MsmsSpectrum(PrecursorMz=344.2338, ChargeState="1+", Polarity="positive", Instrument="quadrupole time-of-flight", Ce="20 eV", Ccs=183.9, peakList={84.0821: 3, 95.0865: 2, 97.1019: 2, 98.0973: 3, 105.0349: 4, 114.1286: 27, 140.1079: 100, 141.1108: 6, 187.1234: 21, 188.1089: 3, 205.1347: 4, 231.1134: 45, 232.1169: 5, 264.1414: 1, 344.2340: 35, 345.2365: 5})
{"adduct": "[M+H]+", "formula": "C20H29N3O2", "precursor_ion": "C20H30N3O2+", "fragments": "231.1134 C13H15N2O2+, 140.1079 C8H14NO+, 114.1286 C7H16N+", "rdbe": "8", "smiles": "C(C)(C)C1CCCN1C(=O)NC1CCN(C(=O)c2ccccc2)CC1"}
